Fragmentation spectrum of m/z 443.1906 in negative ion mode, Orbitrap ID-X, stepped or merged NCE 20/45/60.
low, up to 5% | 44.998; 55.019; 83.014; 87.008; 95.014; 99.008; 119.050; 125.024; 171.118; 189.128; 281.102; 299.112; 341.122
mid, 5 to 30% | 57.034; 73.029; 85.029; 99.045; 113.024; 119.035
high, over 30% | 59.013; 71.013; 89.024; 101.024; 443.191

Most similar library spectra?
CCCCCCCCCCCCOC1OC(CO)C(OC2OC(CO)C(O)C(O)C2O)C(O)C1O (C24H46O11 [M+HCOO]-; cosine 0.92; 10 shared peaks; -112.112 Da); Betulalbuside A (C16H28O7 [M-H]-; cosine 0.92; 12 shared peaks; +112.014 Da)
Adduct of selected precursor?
[M-H]-
Q: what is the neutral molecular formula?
C21H32O10
Characteristic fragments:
113.024 = hexuronic-acid or hexose ring fragment, 59.013 = acetate or sugar cross-ring ion
Any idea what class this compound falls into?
Prenol lipids / Sesquiterpenoids
Any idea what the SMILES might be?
CC(C=CC1(O)C2(C)COC1(C)CC(OC1OC(CO)C(O)C(O)C1O)C2)=CC(=O)O
Found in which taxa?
Juniperus phoenicea
